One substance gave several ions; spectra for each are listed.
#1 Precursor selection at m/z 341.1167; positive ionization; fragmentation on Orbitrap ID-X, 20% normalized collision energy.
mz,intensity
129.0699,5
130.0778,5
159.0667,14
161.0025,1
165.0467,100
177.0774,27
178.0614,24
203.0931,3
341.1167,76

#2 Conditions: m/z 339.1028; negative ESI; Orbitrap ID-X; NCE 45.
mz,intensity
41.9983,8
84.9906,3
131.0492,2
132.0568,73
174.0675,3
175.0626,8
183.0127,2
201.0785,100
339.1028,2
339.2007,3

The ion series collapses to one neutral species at 340.1094 from 341.1167 as [M+H]+; 340.1101 from 339.1028 as [M-H]-.
FORMULA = C18H17ClN4O
FRAGMENTS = from the [M+H]+ precursor, 177.0774 C8H9N4O+, 165.0467 C10H10Cl+, 159.0667 C8H7N4+, 130.0778 C10H10+, 129.0699 C10H9+
SMILES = [nH]1c(C)nc2nccc(C(=O)NC3CC(c4ccc(Cl)cc4)C3)c12
NAME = 2-methyl-N-[(1r,3r)-3-(4-chlorophenyl)cyclobutyl]-3H-imidazo[4,5-b]pyridine-7-carboxamide
